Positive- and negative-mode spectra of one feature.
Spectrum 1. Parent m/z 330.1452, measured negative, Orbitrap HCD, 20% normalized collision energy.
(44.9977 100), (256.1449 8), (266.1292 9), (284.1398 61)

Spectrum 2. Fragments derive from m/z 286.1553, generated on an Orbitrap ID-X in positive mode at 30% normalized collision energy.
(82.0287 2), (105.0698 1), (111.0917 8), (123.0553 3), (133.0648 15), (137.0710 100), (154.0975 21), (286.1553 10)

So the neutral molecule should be 285.1470 from 330.1452 as [M+HCOO]-; 285.1480 from 286.1553 as [M+H]+.
{"formula": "C16H19N3O2", "fragments": "from the [M+H]+ precursor, 154.0975 C7H12N3O+; 137.0710 C7H9N2O+; 133.0648 C9H9O+; 123.0553 C6H7N2O+; 111.0917 C6H11N2+", "smiles": "N(C(=O)c1cn(C)nc1CC)C1c2ccccc2CC1O"}
